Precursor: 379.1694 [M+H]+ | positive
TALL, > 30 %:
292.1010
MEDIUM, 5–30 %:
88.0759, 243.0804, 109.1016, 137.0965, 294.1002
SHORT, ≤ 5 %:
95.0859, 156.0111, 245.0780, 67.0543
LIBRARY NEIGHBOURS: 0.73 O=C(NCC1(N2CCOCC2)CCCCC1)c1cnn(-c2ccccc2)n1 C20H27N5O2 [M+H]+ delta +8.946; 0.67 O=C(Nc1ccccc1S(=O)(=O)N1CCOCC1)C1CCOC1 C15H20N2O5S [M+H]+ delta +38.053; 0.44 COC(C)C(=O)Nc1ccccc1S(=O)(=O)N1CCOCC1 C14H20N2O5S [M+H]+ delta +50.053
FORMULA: C19H26N2O4S
PRECURSOR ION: C19H27N2O4S+
FRAGMENTS: 292.1010 C15H18NO3S+, 137.0965 C9H13O+, 109.1016 C8H13+, 88.0759 C4H10NO+
NAME: 2-{bicyclo[2.2.1]heptan-2-yl}-N-[2-(morpholine-4-sulfonyl)phenyl]acetamide
SMILES: O=C(CC1CC2CCC1C2)Nc1ccccc1S(=O)(=O)N1CCOCC1
INSTRUMENT: Bruker timsTOF Pro 2
COLLISION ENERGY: 20 eV
CCS: 185.7
